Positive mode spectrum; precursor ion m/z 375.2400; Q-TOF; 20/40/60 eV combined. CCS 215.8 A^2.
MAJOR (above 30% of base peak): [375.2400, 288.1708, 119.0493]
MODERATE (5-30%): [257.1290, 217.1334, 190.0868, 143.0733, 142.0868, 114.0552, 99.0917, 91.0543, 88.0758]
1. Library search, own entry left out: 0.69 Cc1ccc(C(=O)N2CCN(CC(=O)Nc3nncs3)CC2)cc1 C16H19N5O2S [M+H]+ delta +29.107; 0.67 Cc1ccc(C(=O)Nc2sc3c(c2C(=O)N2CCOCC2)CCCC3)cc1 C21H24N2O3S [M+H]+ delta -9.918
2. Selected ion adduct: [M+H]+
3. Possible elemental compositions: C17H31FN4O4 (-0.6 ppm), C20H30N4O3 (+2.5 ppm), C16H26N10O (+9.7 ppm); 32 CHNOPSFCl formulas within 10 ppm
4. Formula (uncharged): C20H30N4O3
5. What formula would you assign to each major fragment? 288.1708 C16H22N3O2+; 217.1334 C13H17N2O+; 143.0733 C10H9N+; 119.0493 C8H7O+; 91.0543 C7H7+
6. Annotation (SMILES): CN1CCN(Cc2ccc(C(=O)NCCC(=O)N3CCOCC3)cc2)CC1
